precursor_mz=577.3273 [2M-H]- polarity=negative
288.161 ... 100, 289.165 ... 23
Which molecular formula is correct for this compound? C17H23NO3
Instrument: Bruker timsTOF Pro 2
CE: 20 eV
CCS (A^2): 238.8
